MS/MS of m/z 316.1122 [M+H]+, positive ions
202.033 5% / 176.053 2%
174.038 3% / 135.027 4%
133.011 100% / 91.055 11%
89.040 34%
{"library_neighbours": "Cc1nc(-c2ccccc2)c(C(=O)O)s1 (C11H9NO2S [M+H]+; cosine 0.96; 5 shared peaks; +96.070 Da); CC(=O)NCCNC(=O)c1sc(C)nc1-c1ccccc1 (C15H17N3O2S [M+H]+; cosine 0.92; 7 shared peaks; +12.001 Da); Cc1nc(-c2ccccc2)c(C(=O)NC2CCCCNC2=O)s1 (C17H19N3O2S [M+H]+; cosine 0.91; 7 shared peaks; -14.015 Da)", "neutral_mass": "315.1041", "formula": "C16H17N3O2S", "precursor_ion": "C16H18N3O2S+", "fragments": "202.033 C11H8NOS+", "smiles": "C1(=O)C(NC(=O)c2sc(C)nc2-c2ccccc2)CCN1C", "instrument": "Bruker timsTOF Pro 2", "collision_energy": "60 eV", "ccs": "174.6"}
